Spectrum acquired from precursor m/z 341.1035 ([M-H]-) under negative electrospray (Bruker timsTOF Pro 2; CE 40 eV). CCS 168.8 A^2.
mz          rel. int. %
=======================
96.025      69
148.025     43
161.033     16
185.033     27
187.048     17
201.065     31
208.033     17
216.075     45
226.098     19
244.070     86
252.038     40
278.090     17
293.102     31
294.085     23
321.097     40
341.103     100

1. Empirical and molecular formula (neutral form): C15H14F4N4O
2. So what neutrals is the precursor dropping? FH (hydrogen fluoride) to 321.097
3. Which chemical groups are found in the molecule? amide, pyridine, piperidine, imidazole, trifluoromethyl, aryl fluoride
4. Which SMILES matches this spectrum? O=C(c1ccncc1F)N1CCCC(c2ncc(C(F)(F)F)[nH]2)C1
